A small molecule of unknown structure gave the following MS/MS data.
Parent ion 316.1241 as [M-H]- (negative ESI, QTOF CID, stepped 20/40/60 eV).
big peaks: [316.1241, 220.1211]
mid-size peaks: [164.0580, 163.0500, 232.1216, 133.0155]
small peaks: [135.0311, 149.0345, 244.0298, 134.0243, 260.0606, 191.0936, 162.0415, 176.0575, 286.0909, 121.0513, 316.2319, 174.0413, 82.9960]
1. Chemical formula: C15H19N5OS
2. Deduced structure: c1(CN(C)c2nc3c(cnn3C(C)(C)C)c(=O)[nH]2)cccs1
